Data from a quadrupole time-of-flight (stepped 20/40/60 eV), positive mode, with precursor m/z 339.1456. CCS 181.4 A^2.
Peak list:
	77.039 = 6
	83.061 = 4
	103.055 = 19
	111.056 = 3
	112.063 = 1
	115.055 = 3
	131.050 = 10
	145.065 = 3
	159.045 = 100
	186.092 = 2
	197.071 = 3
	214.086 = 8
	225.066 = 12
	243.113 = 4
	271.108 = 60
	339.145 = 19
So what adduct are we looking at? [M+H]+. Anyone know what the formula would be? C18H18N4O3. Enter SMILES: CC1CN(C(=O)c2oc3ccccc3c2Cn2cccn2)CC(=O)N1.
